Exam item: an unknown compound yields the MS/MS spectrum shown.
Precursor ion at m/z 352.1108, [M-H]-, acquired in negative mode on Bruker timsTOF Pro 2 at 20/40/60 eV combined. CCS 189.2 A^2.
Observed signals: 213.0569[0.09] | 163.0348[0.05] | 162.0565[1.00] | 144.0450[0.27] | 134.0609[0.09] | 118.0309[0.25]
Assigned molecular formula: C19H16FN3O3. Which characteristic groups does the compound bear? amide, lactam, nitrile, benzene ring, aryl fluoride. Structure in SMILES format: CC1Oc2ccccc2N(CC(=O)NCc2cc(C#N)ccc2F)C1=O.
